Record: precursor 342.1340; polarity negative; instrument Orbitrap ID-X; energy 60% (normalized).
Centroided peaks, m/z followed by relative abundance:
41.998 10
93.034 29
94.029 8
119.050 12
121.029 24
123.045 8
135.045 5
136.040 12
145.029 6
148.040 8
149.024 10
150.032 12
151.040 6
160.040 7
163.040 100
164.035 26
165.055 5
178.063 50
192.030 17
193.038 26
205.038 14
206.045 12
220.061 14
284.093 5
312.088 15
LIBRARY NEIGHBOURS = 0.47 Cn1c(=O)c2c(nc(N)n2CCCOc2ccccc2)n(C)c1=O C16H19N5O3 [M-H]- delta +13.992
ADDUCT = [M-H]-
NEUTRAL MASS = 343.1420
CANDIDATE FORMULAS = C11H25N3O7S (-0.1 ppm), C14H21F4NO4 (+1.8 ppm), C19H21NO5 (-2.0 ppm), C9H23Cl2N9O (+3.0 ppm); 26 CHNOPSFCl formulas within 5 ppm
FORMULA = C19H21NO5
FRAGMENTS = 312.088 C17H14NO5-; 220.061 C11H10NO4-; 206.045 C10H8NO4-; 205.038 C10H7NO4-; 178.063 C10H10O3-; 163.040 C9H7O3-; 121.029 C7H5O2-; 93.034 C6H5O-
RDBE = 10
GROUPS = amide, phenol, methoxy, benzene ring
SMILES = COc1cc(C=CC(=O)NCCc2ccc(O)cc2)cc(OC)c1O
NAME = N-Trans-Sinapoyltyramine
